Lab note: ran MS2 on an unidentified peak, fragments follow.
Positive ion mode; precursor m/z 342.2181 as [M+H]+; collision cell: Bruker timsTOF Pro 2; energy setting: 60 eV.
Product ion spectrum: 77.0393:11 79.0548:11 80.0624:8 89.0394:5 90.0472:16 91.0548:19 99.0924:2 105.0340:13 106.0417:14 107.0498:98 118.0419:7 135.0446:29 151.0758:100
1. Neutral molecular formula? C20H27N3O2
2. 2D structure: COc1ccc(CN2CCN(CCc3ccncc3)CC2)cc1OC
